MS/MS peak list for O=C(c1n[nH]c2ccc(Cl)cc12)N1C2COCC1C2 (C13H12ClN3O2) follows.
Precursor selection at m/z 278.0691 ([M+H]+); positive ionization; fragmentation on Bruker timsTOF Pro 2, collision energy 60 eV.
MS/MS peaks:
strong (>30%): 123.9953
medium (5-30%): 115.0295 116.0374 123.0000 151.0054 179.0008
weak (<5%): 72.9835 90.0344 96.9843 143.0491
